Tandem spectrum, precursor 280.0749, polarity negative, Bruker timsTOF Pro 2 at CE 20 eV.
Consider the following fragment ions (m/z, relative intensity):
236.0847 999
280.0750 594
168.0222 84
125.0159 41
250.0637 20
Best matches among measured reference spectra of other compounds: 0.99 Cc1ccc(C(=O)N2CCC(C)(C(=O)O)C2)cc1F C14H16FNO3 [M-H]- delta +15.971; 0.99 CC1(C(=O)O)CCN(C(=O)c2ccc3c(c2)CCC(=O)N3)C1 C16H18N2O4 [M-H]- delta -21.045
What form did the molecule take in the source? [M-H]-
So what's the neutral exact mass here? 281.0819
Empirical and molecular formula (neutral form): C14H16ClNO3
RDBE: 7
SMILES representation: Cc1ccc(C(=O)N2CCC(C)(C(=O)O)C2)cc1Cl
Name: 1-(3-chloro-4-methylbenzoyl)-3-methylpyrrolidine-3-carboxylic acid
